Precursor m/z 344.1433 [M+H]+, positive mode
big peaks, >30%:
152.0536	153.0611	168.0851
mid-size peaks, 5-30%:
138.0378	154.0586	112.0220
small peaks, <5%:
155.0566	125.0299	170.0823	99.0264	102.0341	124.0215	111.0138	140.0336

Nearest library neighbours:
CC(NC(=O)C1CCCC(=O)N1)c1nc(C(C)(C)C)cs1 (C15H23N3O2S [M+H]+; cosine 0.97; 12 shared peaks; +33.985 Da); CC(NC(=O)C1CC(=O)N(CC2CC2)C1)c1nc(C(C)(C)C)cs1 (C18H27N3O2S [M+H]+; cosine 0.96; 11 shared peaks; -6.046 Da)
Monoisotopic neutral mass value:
343.1354
Write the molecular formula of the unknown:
C18H21N3O2S
Interpreted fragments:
168.0851 C9H14NS+, 153.0611 C8H11NS+, 152.0536 C8H10NS+, 138.0378 C7H8NS+, 112.0220 C5H6NS+
Structure, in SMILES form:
CC(NC(=O)COc1ccc(C#N)cc1)c1nc(C(C)(C)C)cs1
Instrument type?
Bruker timsTOF Pro 2
Which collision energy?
60 eV
Collision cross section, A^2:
188.6
